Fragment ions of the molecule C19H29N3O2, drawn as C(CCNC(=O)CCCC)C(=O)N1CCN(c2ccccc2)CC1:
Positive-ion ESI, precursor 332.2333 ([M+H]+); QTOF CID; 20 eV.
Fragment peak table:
m_z 86.0613, h 32
m_z 87.0453, h 5
m_z 163.1238, h 35
m_z 170.1187, h 18
m_z 230.1662, h 32
m_z 231.1512, h 78
m_z 248.1765, h 12
m_z 332.2337, h 100
CCS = 179.8
